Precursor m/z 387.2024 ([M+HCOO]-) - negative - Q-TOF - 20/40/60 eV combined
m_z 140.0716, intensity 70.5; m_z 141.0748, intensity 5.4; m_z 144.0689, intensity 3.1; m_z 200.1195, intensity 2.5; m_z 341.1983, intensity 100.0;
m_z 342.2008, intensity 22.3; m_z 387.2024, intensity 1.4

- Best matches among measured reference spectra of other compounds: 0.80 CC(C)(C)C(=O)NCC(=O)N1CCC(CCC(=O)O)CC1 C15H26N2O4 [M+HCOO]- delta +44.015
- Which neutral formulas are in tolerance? C16H32F2O3S (+0.5 ppm), C11H30N6O4S (-2.1 ppm), C19H34OS2 (-2.7 ppm), C19H26N4O2 (-4.0 ppm), C22H30OS (+7.2 ppm); 32 CHNOPSFCl formulas within 10 ppm
- Which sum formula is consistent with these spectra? C19H26N4O2
- Compute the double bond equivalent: 9
- Deduced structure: CCc1c(NC(=O)NC2CCCCC2O)cnn1-c1ccccc1C
